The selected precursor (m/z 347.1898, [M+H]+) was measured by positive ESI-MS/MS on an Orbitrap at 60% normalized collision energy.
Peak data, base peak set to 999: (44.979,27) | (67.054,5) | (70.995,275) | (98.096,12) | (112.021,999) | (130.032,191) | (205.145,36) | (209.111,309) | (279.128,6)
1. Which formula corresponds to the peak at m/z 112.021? C5H6NS+
2. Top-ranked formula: C18H26N4OS
3. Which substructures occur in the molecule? tertiary amine, piperidine, thiazole, pyrimidine
4. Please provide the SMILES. C1CC(COc2nc(C)nc(C)c2C)CCN1Cc1csc(C)n1
